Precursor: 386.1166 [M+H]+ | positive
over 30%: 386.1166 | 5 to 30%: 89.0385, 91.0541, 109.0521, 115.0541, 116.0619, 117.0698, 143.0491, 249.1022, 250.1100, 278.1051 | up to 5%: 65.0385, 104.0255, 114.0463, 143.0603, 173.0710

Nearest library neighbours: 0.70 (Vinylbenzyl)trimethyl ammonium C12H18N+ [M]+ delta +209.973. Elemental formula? C19H19N3O4S. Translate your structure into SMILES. CN(C)S(=O)(=O)c1ccc(C(=O)NCc2ccnc(-c3ccco3)c2)cc1. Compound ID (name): 4-(dimethylsulfamoyl)-N-{[2-(furan-2-yl)pyridin-4-yl]methyl}benzamide. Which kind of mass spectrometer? Orbitrap ID-X, MSn scans merged into one pseudo-MS2. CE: NCE 20/40/60 merged.
